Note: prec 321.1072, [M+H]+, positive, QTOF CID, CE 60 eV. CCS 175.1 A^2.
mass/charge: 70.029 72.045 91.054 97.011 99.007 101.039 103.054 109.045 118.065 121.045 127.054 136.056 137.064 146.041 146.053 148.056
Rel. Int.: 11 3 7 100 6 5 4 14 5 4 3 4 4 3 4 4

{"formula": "C16H17FN2O2S", "fragments": "109.045 C7H6F+, 97.011 C5H5S+, 70.029 C3H4NO+", "smiles": "Fc1cccc(C2CN(C(=O)NCc3cccs3)CCO2)c1"}
